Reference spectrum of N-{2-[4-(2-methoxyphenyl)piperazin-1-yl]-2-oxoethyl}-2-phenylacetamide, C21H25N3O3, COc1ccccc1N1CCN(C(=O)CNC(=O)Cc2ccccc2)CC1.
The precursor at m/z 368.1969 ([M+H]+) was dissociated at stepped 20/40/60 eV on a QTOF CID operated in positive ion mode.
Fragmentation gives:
> 30 %	193.135 [C11H17N2O+]; 368.198 [C21H26N3O3+]
5–30 %	91.054 [C7H7+]; 118.066 [C8H8N+]; 120.045 [C7H6NO+]; 121.053 [C7H7NO+]; 150.092 [C9H12NO+]; 250.156 [C13H20N3O2+]
≤ 5 %	120.081 [C8H10N+]; 127.087 [C6H11N2O+]; 136.076 [C8H10NO+]; 148.076 [C9H10NO+]; 176.071 [C10H10NO2+]; 190.111 [C11H14N2O+]; 191.119 [C11H15N2O+]
